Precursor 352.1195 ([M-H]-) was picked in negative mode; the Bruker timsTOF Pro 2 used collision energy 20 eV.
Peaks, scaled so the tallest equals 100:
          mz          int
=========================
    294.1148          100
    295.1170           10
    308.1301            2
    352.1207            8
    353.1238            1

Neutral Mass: 353.1263
Formula: C20H19NO5
Rdbe: 12
Groups: carboxylic acid, amide, benzene ring, pyrrolidine
Smiles: O=C(O)COc1ccc(C(=O)N2CCC3(C2)OCc2ccccc23)cc1
Name: 2-[4-({3H-spiro[2-benzofuran-1,3'-pyrrolidin]-1'-yl}carbonyl)phenoxy]acetic acid
